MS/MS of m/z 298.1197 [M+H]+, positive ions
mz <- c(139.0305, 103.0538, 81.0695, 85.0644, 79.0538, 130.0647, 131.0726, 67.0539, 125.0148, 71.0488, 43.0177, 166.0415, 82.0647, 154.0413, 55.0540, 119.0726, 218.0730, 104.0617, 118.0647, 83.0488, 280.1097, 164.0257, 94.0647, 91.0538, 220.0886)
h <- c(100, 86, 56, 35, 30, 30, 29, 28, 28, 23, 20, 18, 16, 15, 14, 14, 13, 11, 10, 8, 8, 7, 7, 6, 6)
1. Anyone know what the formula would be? C15H20ClNO3
2. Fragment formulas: 139.0305 C8H8Cl+; 103.0538 C8H7+; 81.0695 C6H9+
3. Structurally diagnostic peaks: 125.0148 = chlorobenzyl
4. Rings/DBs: 6
5. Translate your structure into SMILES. O=C(O)CC1CCN(CC(O)c2cccc(Cl)c2)CC1
6. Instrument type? Orbitrap ID-X
7. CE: 60% (normalized)
